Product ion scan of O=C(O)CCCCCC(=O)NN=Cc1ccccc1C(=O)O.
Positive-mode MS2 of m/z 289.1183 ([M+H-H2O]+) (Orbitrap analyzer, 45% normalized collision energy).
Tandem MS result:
abundant (> 30 %): 147.0551 | less abundant (5–30 %): 88.0754 69.0696 106.0860 57.0697 130.0286 132.0443 70.0649
